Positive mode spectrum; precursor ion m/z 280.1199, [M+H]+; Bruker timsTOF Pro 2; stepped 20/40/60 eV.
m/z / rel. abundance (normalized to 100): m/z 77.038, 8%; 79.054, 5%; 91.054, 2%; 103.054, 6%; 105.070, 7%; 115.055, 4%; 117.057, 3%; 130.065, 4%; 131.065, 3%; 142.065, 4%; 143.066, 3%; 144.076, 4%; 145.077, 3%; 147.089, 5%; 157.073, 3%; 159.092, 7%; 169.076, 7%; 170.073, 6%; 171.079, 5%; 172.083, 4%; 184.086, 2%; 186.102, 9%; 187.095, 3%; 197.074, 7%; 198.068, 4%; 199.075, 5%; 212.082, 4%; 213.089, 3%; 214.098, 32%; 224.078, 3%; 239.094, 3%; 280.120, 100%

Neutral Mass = 279.1120
Precursor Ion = C15H14N5O+
Fragments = 105.070 C8H9+, 103.054 C8H7+, 77.038 C6H5+
Formula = C15H13N5O
Rdbe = 12
Groups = nitrile, benzene ring, pyrazole, pyrimidine
Smiles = Cc1cc(C)cc(-n2ncc3c(=O)n(CC#N)cnc32)c1
